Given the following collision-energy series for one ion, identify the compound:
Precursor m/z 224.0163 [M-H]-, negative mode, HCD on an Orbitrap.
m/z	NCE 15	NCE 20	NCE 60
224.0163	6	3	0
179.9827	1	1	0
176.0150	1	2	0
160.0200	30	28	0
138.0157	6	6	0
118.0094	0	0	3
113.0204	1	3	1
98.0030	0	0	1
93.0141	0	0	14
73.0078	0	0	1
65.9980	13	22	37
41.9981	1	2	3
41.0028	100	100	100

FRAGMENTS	160.0200 C9H3FNO-; 93.0141 C6H2F-; 65.9980 C3NO-
FORMULA	C10H5F2NO3
SMILES	O=C(O)c1cc(-c2c(F)cccc2F)no1
